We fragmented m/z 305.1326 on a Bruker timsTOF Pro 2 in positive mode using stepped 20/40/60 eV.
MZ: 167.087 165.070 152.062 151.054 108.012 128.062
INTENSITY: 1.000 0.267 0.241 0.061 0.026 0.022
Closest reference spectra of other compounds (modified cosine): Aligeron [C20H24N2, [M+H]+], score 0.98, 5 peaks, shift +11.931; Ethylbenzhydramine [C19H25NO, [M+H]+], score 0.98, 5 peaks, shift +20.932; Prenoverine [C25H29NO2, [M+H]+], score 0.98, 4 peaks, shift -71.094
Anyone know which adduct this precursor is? [M+H]+
What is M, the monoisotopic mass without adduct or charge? 304.1245
Which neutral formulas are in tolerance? C9H20N8S2 (+0.3 ppm), C11H15F3N6O (-2.0 ppm), C16H20N2O2S (+2.5 ppm), C15H22ClFO3 (+3.9 ppm), C8H16F4N6O2 (-5.8 ppm); 42 CHNOPSFCl formulas within 10 ppm
Which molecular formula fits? C16H20N2O2S
Fragment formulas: 167.087 C13H11+; 165.070 C13H9+; 152.062 C12H8+; 151.054 C12H7+
Compound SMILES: CN(C)S(=O)(=O)N(C)Cc1cccc(-c2ccccc2)c1
